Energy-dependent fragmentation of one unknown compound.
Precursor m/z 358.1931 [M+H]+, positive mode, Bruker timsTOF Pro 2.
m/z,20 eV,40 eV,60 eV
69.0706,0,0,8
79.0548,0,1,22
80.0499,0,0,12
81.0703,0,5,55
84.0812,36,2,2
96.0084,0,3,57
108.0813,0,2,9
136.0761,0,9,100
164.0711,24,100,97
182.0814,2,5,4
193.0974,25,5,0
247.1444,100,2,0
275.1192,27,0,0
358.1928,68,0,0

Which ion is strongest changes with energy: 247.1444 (C14H19N2O2+) at the low end, 136.0761 (C8H10NO+) at the high end.
1. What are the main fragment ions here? 247.1444 C14H19N2O2+, 193.0974 C10H13N2O2+, 164.0711 C9H10NO2+, 136.0761 C8H10NO+, 96.0084 C4H2NO2+, 84.0812 C5H10N+, 80.0499 C5H6N+
2. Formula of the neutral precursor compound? C20H24FN3O2
3. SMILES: O=C(c1coc(C2CCCC2)n1)N1CCC(Nc2ccc(F)cc2)CC1
